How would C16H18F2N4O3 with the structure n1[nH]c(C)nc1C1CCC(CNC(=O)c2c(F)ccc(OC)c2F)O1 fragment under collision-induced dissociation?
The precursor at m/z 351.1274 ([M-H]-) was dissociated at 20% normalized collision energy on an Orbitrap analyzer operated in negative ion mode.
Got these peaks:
> 30 %: 207.0877
5–30 %: 41.9980,143.0307,351.1264
